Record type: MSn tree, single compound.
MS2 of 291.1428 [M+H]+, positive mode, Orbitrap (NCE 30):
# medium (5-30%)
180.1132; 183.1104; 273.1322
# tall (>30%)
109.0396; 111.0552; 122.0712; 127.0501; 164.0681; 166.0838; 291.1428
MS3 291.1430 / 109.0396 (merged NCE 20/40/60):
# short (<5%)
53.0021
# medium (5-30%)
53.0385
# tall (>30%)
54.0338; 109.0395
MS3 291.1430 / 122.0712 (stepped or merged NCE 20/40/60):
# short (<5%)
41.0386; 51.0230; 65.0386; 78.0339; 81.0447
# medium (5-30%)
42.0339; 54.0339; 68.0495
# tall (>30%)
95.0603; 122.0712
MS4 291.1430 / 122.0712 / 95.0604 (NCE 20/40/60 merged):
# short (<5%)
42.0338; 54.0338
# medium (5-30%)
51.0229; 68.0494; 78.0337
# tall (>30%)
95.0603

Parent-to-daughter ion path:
C12H18F3N4O+, minus C7H13F3N2 gives C5H5N2O+
C12H18F3N4O+, minus C6H10F3NO gives C6H8N3+, minus CHN gives C5H7N2+
- Best-fit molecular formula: C12H17F3N4O
- Structure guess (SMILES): Cc1cc(C(=O)NCC2CCN(CC(F)(F)F)C2)n[nH]1
